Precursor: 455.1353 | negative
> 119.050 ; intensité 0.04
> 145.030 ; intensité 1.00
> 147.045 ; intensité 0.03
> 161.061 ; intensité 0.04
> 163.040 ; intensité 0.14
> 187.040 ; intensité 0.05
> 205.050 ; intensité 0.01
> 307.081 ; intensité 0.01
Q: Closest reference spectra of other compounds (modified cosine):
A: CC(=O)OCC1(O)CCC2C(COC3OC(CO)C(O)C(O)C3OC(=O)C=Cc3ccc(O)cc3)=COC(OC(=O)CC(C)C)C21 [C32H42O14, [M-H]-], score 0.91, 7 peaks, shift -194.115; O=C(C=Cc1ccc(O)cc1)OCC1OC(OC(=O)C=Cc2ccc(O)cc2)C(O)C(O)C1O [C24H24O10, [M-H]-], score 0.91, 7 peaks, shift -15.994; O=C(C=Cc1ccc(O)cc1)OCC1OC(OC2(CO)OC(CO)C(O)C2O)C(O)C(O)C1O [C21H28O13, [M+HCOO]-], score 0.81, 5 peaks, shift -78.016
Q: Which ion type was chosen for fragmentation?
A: [M-H]-
Q: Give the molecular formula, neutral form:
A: C24H24O9
Q: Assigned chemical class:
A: Cinnamic acid esters
Q: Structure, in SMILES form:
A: O=C(C=Cc1ccc(O)cc1)OCC1OC(OC(=O)C=Cc2ccccc2)C(O)C(O)C1O
Q: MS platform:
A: Orbitrap ID-X
Q: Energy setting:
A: 30% (normalized)
